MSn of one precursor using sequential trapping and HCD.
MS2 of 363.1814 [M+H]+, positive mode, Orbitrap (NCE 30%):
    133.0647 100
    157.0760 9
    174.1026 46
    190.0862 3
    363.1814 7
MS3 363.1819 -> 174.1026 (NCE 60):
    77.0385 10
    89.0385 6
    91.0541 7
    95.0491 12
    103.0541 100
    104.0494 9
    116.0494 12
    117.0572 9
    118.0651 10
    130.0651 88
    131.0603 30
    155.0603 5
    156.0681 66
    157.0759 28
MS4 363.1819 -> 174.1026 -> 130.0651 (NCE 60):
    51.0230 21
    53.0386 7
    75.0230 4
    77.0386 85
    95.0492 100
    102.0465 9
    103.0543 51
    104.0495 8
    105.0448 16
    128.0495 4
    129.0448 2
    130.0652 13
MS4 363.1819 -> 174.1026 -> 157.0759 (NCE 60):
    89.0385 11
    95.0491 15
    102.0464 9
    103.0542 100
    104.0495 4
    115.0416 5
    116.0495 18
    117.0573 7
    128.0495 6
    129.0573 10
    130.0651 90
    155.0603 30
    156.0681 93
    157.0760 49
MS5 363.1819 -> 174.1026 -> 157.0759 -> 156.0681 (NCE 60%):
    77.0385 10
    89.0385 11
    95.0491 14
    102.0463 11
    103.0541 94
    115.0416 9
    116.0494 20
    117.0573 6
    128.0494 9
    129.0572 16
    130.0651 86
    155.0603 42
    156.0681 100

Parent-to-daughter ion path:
C21H23N4O2+ -(C11H11NO2)-> C10H12N3+ -(CH4N2)-> C9H8N+
C21H23N4O2+ -(C11H11NO2)-> C10H12N3+ -(H3N)-> C10H9N2+ -(H)-> C10H8N2+
From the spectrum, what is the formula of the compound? C21H22N4O2. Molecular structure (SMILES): Cc1cc(C)cc(C(=O)NCC(=O)NCc2ccccc2-n2ccnc2)c1.
